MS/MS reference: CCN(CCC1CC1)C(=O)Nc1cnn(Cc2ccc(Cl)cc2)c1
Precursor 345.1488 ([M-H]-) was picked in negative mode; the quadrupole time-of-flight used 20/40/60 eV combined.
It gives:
{"x": [345.150, 108.020, 220.133, 206.049, 108.056, 81.033, 232.029, 148.088], "i": [100.0, 49.9, 47.4, 19.4, 16.2, 14.6, 13.3, 12.7]}
